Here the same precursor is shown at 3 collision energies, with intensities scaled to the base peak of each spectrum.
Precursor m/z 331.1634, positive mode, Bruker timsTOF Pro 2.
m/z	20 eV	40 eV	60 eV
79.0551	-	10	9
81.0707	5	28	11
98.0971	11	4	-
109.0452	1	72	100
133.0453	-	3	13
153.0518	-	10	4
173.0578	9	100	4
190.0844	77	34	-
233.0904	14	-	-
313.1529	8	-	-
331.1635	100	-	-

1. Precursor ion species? [M+H]+
2. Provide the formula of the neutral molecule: C16H21F3N2O2
3. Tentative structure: O=C(NC1CCC(O)CC1)NC(Cc1ccccc1)C(F)(F)F
4. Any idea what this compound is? 3-(4-hydroxycyclohexyl)-1-(1,1,1-trifluoro-3-phenylpropan-2-yl)urea
